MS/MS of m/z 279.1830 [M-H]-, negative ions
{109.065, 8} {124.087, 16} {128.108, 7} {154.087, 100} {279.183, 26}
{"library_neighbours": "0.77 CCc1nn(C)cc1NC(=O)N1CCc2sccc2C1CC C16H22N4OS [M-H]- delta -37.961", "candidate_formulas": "C14H24N4O2 (+1.3 ppm), C11H25FN4O3 (-2.8 ppm), C9H25ClN8 (+4.3 ppm), C13H28O6 (+6.0 ppm), C12H23F3N4 (+10.0 ppm); 7 CHNOPSFCl formulas within 10 ppm", "formula": "C14H24N4O2", "fragments": "154.087 C8H12NO2-; 128.108 C7H14NO-; 124.087 C6H10N3-; 109.065 C7H9O-", "groups": "alcohol; urea; pyrazole", "smiles": "C1CCCCC1(O)CNC(=O)Nc1cn(C)nc1CC", "instrument": "Bruker timsTOF Pro 2", "collision_energy": "stepped 20/40/60 eV", "ccs": "173.5"}
